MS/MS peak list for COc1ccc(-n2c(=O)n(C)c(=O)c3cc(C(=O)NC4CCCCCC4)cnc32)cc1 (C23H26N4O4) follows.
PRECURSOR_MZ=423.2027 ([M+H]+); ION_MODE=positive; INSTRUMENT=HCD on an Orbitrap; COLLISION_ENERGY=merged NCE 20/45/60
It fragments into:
mz  Relative  Ion
55.0539  29  C4H7+
112.1115  83  C7H14N+
225.0652  32
243.1121  31
244.1153  47
253.0600  38  C14H9N2O3+
271.1074  38
310.0817  46  C16H12N3O4+
312.0971  55  C16H14N3O4+
327.1083  42  C16H15N4O4+
423.2027  100  C23H27N4O4+
